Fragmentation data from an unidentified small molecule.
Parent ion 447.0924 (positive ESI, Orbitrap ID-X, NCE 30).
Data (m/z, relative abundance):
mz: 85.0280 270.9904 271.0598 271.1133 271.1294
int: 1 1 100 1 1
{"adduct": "[M+H]+", "formula": "C21H18O11", "name": "Baicalin", "smiles": "O=C(O)C1OC(Oc2cc3oc(-c4ccccc4)cc(=O)c3c(O)c2O)C(O)C(O)C1O", "reported_from": "Scutellaria baicalensis, Scutellaria lateriflora, Scutellaria barbata and others"}
